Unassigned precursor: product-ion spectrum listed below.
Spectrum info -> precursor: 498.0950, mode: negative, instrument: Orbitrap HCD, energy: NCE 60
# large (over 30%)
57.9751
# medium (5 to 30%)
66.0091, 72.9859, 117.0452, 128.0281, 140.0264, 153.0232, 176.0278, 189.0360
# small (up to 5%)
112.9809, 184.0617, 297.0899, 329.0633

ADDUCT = [M-H]-
FORMULA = C22H22ClN7OS2
SMILES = CCc1nnc(NC(=O)CSc2nnc(CNc3ccc(C)c(Cl)c3)n2-c2ccccc2)s1
